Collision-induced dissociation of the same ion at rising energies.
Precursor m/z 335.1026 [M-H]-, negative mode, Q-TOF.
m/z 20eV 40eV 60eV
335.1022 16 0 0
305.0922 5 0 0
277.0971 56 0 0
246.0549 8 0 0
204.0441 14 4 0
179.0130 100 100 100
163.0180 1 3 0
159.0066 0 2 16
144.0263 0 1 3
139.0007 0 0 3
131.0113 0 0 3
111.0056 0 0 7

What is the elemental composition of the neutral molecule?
C14H16F4N2O3
SMILES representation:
CC(NC(=O)COc1ccc(F)c(C(F)(F)F)c1)C(=O)N(C)C
